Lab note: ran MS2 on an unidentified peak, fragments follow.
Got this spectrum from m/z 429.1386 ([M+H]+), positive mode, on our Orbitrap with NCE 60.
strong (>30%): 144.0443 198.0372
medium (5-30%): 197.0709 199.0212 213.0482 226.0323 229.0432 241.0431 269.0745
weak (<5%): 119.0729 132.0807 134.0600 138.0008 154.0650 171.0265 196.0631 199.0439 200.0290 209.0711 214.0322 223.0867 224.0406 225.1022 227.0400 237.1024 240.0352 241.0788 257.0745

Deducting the [M+H]+ adduct from the precursor gives 429.1386 - 1.0073 = 428.1313 Da.
Formula: C24H20N4O2S, +1.5 ppm, RDBE 17 (one of 117 candidates at 5 ppm).
Working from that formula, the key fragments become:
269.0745 C15H13N2OS+, loss of C9H8N2O
241.0431 C13H9N2OS+, loss of C11H12N2O
229.0432 C12H9N2OS+, loss of C12H12N2O
226.0323 C13H8NOS+, loss of C11H13N3O
213.0482 C12H9N2S+, loss of C12H12N2O2
198.0372 C12H8NS+, loss of C12H13N3O2
144.0443 C9H6NO+, loss of C15H15N3OS
Likely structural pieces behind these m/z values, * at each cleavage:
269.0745 *Cc1ccc2c(c1)Sc1ncccc1C(=O)N2CC
229.0432 *c1ccc2c(c1)Sc1ncccc1C(=O)N2*
144.0443 *C(=O)c1cccc2[nH]ccc12
Identity: N-[(6-ETHYL-5-OXO-5,6-DIHYDROPYRIDO[2,3-B][1,5]BENZOTHIAZEPIN-9-YL)METHYL]-1H-INDOLE-4-CARBOXAMIDE, C24H20N4O2S, structure CCN1C(=O)c2cccnc2Sc2cc(CNC(=O)c3cccc4[nH]ccc34)ccc21.
